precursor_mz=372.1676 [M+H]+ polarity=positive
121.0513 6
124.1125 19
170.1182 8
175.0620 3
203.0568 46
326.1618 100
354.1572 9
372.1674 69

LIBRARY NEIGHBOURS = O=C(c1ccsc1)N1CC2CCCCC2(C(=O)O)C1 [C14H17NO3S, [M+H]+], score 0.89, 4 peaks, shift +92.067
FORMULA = C18H21N5O4
FRAGMENTS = 354.1572 C18H20N5O3+, 326.1618 C17H20N5O2+, 203.0568 C9H7N4O2+, 170.1182 C9H16NO2+, 124.1125 C8H14N+
SMILES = O=C(O)C1CC2CCCCC2N1C(=O)CCc1nc(-c2ncccn2)no1
INSTRUMENT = Bruker timsTOF Pro 2
COLLISION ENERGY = 20 eV
CCS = 180.6
